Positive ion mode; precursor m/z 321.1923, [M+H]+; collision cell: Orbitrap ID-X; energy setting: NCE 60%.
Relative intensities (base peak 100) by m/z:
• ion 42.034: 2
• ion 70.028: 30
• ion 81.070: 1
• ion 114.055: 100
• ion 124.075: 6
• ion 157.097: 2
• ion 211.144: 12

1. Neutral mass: 320.1848
2. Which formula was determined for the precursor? C16H25N4O3+
3. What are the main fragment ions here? 211.144 C11H19N2O2+, 124.075 C7H10NO+, 114.055 C5H8NO2+, 70.028 C3H4NO+
4. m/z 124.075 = C7H10NO+
5. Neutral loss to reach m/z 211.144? C5H6N2O
6. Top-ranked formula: C16H24N4O3
7. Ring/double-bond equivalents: 7
8. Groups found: urea; piperidine; morpholine; pyrimidine
9. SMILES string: Cc1cnc(OCC2CCCN(C(=O)N3CCOCC3)C2)nc1
